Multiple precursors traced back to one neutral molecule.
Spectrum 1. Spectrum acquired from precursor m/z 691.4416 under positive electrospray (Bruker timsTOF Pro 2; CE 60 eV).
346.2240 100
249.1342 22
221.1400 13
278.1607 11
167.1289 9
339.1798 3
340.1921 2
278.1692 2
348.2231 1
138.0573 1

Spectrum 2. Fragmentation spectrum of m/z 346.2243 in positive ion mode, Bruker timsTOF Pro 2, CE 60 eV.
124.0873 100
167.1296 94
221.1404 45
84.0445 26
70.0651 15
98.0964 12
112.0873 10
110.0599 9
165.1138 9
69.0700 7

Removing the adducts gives 345.2172 from 691.4416 as [2M+H]+; 345.2170 from 346.2243 as [M+H]+.
{"formula": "C18H27N5O2", "fragments": "from the [M+H]+ precursor, 221.1404 C11H17N4O+; 167.1296 C8H15N4+; 124.0873 C6H10N3+; 84.0445 C4H6NO+; 70.0651 C4H8N+", "smiles": "CC(C)c1nnc2n1CCN(C(=O)C1CC(=O)N(C3CCCC3)C1)C2"}
